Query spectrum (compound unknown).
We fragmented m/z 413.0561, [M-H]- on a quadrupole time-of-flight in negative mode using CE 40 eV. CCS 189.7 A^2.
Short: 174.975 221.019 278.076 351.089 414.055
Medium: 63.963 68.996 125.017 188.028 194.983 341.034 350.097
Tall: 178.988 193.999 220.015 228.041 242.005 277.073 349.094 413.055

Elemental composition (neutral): C15H18ClF3N2O4S
Give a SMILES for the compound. CCOC(=O)N1CCC(NS(=O)(=O)c2ccc(Cl)cc2C(F)(F)F)CC1
